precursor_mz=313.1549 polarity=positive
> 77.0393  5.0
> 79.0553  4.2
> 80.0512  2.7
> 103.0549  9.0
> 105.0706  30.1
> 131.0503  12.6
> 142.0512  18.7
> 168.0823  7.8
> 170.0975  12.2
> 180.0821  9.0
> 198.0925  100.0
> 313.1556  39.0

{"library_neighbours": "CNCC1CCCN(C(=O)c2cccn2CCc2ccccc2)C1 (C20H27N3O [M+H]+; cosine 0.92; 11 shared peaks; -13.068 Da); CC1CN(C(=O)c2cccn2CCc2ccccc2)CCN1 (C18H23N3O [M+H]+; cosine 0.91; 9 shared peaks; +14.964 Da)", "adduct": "[M+H]+", "neutral_mass": "312.1474", "candidate_formulas": "C18H20N2O3 (+0.7 ppm), C16H25O4P (-4.6 ppm), C13H20F4N2O2 (+4.9 ppm), C13H26FO5P (-8.2 ppm); 38 CHNOPSFCl formulas within 10 ppm", "formula": "C18H20N2O3", "fragments": "198.0925 C13H12NO+; 180.0821 C13H10N+; 170.0975 C12H12N+; 168.0823 C12H10N+; 142.0512 C6H8NO3+; 105.0706 C8H9+; 103.0549 C8H7+; 77.0393 C6H5+", "smiles": "O=C(O)C1CCN(C(=O)c2cccn2CCc2ccccc2)C1", "name": "1-[1-(2-phenylethyl)-1H-pyrrole-2-carbonyl]pyrrolidine-3-carboxylic acid", "instrument": "Bruker timsTOF Pro 2", "collision_energy": "stepped 20/40/60 eV", "ccs": "169.5"}
